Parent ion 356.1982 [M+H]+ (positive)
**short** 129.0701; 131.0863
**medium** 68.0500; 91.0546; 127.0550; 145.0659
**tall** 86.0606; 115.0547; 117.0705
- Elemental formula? C20H25N3O3
- MS2 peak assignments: 127.0550 C10H7+; 117.0705 C9H9+; 115.0547 C9H7+; 91.0546 C7H7+; 86.0606 C4H8NO+
- List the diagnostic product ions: 91.0546 = benzyl/tropylium
- Detected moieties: amide, alcohol, benzene ring, pyrrolidine
- Candidate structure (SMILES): Cc1noc(C2CC(O)CN2C(=O)CC=Cc2ccc(C(C)C)cc2)n1
- MS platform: Bruker timsTOF Pro 2
- Energy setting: 60 eV
